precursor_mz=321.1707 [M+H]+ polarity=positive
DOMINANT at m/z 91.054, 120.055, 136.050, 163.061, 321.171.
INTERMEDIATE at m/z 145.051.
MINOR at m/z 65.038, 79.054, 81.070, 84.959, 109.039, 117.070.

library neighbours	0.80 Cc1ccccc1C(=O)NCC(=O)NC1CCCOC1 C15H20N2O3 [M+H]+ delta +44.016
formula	C19H20N4O
fragments	163.061 C7H7N4O+, 145.051 C7H5N4+, 120.055 C6H6N3+, 117.070 C9H9+, 91.054 C7H7+, 81.070 C6H9+
diagnostic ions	91.054 = benzyl/tropylium
rdbe	12
smiles	O=C(NCC1(Cc2ccccc2)CCC1)c1nccn2ccnc12
instrument	Orbitrap ID-X
collision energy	stepped or merged NCE 20/30/60
